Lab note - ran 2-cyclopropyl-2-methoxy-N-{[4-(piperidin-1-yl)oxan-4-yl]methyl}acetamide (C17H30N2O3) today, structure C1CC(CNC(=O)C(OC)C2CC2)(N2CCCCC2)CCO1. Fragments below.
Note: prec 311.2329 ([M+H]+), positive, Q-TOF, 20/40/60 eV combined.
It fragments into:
85.066:6 86.097:26 95.050:4 97.065:8 98.061:8 194.118:30 226.144:38 311.234:100
CCS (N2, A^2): 171.9
